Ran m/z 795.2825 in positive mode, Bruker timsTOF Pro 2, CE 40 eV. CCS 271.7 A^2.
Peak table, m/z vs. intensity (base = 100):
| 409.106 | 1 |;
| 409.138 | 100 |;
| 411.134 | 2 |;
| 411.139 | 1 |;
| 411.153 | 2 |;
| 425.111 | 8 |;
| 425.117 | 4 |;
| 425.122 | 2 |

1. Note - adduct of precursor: [2M+Na]+
2. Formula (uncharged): C20H22N2O6
